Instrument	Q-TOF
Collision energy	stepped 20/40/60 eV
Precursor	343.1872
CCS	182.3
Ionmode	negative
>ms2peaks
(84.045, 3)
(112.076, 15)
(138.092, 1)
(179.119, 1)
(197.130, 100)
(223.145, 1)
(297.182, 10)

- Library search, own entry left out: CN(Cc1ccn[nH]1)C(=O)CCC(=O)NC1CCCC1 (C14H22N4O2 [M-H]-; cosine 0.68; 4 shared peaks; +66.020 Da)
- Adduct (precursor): [M+HCOO]-
- Exact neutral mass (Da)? 298.1893
- Possible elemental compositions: C15H26N2O4 (-0.9 ppm), C16H27FN2S (+3.7 ppm), C12H27FN2O5 (-4.7 ppm), C14H29F2O2P (+5.6 ppm); 17 CHNOPSFCl formulas within 10 ppm
- Anyone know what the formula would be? C15H26N2O4
- Product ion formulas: 297.182 C15H25N2O4-; 197.130 C10H17N2O2-; 112.076 C6H10NO-
- Which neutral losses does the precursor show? CH2O2 (formic acid from the adduct) to 297.182
- Candidate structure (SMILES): COC(=O)CC(C)NC(=O)CC(C)NC(=O)C1CCCC1
